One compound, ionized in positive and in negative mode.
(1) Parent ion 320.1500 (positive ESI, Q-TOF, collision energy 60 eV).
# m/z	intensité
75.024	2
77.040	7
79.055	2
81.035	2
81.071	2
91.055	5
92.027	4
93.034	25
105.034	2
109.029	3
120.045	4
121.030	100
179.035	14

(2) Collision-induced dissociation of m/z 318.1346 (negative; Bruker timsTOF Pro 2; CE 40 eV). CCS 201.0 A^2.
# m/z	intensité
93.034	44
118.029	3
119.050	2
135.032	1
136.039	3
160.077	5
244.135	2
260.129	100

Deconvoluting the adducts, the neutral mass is 319.1427 from 320.1500 as [M+H]+, 319.1419 from 318.1346 as [M-H]-.
FORMULA	C17H21NO5
FRAGMENTS	from the [M-H]- precursor, 260.129 C15H18NO3-, 160.077 C10H10NO-, 136.039 C7H6NO2-, 93.034 C6H5O-
SMILES	CC1(NC(=O)c2ccc(OCC(=O)O)cc2)CCOC1C1CC1
